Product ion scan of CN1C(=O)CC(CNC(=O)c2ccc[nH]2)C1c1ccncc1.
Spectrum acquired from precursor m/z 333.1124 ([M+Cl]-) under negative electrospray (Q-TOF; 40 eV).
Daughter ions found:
strong (>30%): 109.0404 [C5H5N2O-] 297.1364 [C16H17N4O2-]
medium (5-30%): 66.0339 [C4H4N-] 91.0284 [C5H3N2-] 175.0522 [C9H7N2O2-]
weak (<5%): 118.0655 [C8H8N-] 121.0409 [C6H5N2O-] 131.0616 [C8H7N2-] 158.0477 173.0714 [C10H9N2O-] 268.1082 [C15H14N3O2-]
Ion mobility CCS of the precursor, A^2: 176.1
